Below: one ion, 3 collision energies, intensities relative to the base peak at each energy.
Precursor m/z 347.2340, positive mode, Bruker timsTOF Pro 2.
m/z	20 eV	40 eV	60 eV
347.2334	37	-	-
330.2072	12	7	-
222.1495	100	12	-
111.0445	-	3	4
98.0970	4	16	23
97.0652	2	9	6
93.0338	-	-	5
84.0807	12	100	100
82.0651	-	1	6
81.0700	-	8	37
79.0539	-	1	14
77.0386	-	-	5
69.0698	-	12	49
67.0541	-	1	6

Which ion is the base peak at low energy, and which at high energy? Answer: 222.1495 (C13H20NO2+) and 84.0807 (C5H10N+), respectively.
1. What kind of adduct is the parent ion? [M+H]+
2. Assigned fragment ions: 330.2072 C20H28NO3+; 222.1495 C13H20NO2+; 98.0970 C6H12N+; 84.0807 C5H10N+; 81.0700 C6H9+; 79.0539 C6H7+; 69.0698 C5H9+
3. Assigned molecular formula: C20H30N2O3
4. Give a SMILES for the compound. CCOc1ccccc1OC1CCN(C(=O)C2(CN)CCCC2)CC1
5. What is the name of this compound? 1-{1-[4-(2-ethoxyphenoxy)piperidine-1-carbonyl]cyclopentyl}methanamine
